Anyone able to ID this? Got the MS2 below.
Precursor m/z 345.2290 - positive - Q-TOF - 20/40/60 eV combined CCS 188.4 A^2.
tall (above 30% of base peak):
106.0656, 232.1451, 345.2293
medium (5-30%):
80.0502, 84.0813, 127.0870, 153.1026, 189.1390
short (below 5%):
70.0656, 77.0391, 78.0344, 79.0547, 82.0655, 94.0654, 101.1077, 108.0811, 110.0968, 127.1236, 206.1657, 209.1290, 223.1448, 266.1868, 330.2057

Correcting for [M+H]+, the parent compound comes out at 345.2290 - 1.0073 = 344.2217 Da.
Within 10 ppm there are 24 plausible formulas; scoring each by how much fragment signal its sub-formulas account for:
C12H28N10S -0.5 ppm, 63%
C19H28N4O2 +1.4 ppm, 100%
C14H29ClN8 +3.9 ppm, 86%
C12H25FN10O +5.9 ppm, 99%
C17H27F3N4 +8.5 ppm, 91%
Final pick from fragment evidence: C19H28N4O2, at +1.4 ppm, RDBE 8.
Going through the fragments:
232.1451 C13H18N3O+, loss of C6H11NO
189.1390 C12H17N2+, loss of C7H12N2O2
153.1026 C8H13N2O+, loss of C11H16N2O
127.0870 C6H11N2O+, loss of C13H18N2O
106.0656 C7H8N+, loss of C12H21N3O2
84.0813 C5H10N+, loss of C14H19N3O2; tetrahydropyridinium (piperidine type)
80.0502 C5H6N+, loss of C14H23N3O2
79.0547 C6H7+, loss of C13H22N4O2
77.0391 C6H5+, loss of C13H24N4O2
On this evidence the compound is 3-[(1S,2R,4R)-7-oxabicyclo[2.2.1]heptan-2-yl]-1-{1-[1-(pyridin-4-yl)ethyl]piperidin-4-yl}urea (C19H28N4O2), SMILES CC(c1ccncc1)N1CCC(NC(=O)NC2CC3CCC2O3)CC1.
